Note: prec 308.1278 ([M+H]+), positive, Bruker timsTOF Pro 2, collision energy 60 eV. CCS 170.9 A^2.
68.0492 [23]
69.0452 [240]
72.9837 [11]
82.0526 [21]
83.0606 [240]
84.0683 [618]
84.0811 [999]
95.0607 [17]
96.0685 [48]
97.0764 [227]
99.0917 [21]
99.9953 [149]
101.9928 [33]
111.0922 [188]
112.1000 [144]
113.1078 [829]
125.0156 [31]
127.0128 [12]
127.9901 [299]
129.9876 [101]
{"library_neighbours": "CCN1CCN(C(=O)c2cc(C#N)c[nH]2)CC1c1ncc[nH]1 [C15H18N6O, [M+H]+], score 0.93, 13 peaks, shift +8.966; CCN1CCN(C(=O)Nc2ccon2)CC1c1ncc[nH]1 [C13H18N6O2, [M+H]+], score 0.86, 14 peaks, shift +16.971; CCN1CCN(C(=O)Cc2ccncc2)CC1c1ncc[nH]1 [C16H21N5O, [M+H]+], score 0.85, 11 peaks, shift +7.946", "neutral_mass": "307.1200", "candidate_formulas": "C14H18ClN5O (+1.7 ppm), C10H22N5O2PS (-8.7 ppm), C17H14FN5 (-9.1 ppm), C11H22ClN5OS (-9.2 ppm); 39 CHNOPSFCl formulas within 10 ppm", "formula": "C14H18ClN5O", "precursor_ion": "C14H19ClN5O+", "fragments": "127.9901 C5H3ClNO+; 113.1078 C6H13N2+; 111.0922 C6H11N2+; 97.0764 C5H9N2+; 84.0811 C5H10N+; 84.0683 C4H8N2+; 83.0606 C4H7N2+; 69.0452 C3H5N2+", "smiles": "CCN1CCN(C(=O)c2cc(Cl)c[nH]2)CC1c1ncc[nH]1"}
